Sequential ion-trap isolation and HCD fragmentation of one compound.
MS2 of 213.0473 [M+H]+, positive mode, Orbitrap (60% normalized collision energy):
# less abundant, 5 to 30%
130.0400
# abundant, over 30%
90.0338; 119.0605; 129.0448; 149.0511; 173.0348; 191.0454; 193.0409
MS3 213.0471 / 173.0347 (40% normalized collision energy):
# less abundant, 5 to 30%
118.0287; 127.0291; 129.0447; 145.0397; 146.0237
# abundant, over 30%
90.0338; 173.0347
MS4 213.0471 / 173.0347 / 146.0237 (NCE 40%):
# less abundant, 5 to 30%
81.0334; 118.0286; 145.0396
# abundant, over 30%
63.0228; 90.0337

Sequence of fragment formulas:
C9H7F2N2O2+, minus F2H2 gives C9H5N2O2+, minus CHN gives C8H4NO2+
Predicted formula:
C9H6F2N2O2
Any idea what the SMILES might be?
O=C(O)c1ccc2nc(C(F)F)[nH]c2c1
Best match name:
2-(difluoromethyl)-1H-1,3-benzodiazole-5-carboxylic acid
